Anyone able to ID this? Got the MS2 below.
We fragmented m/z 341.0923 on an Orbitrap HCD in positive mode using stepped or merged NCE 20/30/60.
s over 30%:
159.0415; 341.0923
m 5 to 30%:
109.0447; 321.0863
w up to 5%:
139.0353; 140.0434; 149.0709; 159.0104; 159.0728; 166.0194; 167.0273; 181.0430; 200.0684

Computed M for [M+H]+: 341.0923 - 1.0073 = 340.0850
50 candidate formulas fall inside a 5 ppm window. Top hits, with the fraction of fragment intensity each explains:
C12H14FN6O3P +0.4 ppm, 99%
C14H17F4O3P -0.4 ppm, 99%
C12H22FN2O2PS2 +1.7 ppm, 100%
C16H15F3N2OS -2.0 ppm, 100%
Explained-intensity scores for C16H15F3N2OS and C12H22FN2O2PS2 are indistinguishable; the molecular formula is C16H15F3N2OS (-2.0 ppm, RDBE 9).
Explained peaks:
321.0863 C16H15F2N2OS+, loss of hydrogen fluoride (FH)
159.0415 C8H6F3+, loss of C8H10N2OS
109.0447 C7H6F+, loss of C9H10F2N2OS
Everything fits O=c1nc(SCc2ccc(C(F)(F)F)cc2)c2c([nH]1)CCCC2, a C16H15F3N2OS molecule.
